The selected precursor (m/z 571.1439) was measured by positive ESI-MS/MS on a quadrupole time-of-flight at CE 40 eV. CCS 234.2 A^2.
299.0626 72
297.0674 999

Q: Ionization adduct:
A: [2M+Na]+
Q: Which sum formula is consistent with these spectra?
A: C14H14N2O2S
